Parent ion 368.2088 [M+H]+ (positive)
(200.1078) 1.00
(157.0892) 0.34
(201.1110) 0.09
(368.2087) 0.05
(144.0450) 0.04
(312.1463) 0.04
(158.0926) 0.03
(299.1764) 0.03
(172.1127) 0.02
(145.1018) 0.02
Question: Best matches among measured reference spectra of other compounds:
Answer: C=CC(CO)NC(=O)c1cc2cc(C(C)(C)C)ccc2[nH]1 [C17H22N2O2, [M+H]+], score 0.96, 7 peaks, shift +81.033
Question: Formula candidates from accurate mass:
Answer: C20H25N5O2 (+1.9 ppm), C19H29NO6 (+5.5 ppm), C14H30ClN5O4 (+7.9 ppm); 35 CHNOPSFCl formulas within 10 ppm
Question: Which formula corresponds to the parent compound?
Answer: C20H25N5O2
Question: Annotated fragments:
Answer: 312.1463 C16H18N5O2+, 200.1078 C13H14NO+, 157.0892 C11H11N+, 144.0450 C9H6NO+
Question: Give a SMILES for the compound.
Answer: CC(C)(C)c1ccc2cc(C(=O)N3CCOC(Cn4ccnn4)C3)[nH]c2c1
Question: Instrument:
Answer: Bruker timsTOF Pro 2
Question: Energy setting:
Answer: stepped 20/40/60 eV
Question: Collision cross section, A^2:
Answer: 195.3
